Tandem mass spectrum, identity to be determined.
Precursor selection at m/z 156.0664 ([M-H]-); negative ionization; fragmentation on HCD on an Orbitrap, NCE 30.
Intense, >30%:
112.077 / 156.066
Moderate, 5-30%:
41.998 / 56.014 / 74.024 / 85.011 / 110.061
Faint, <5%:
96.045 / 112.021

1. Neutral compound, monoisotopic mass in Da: 157.0739
2. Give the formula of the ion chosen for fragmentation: C7H10NO3-
3. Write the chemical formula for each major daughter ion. 112.077 C6H10NO-; 110.061 C6H8NO-; 96.045 C5H6NO-; 74.024 C2H4NO2-; 56.014 C2H2NO-; 41.998 CNO-
4. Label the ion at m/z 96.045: C5H6NO-
5. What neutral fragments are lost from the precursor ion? CO2 (carbon dioxide) to 112.077; CH2O2 (formic acid (or H2O + CO)) to 110.061; C2H4O2 (acetic acid) to 96.045
6. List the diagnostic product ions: 74.024 = glycinate, 41.998 = cyanate
7. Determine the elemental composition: C7H11NO3
8. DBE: 3
9. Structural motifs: carboxylic acid; amide
10. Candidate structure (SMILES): CC1CC1C(=O)NCC(=O)O
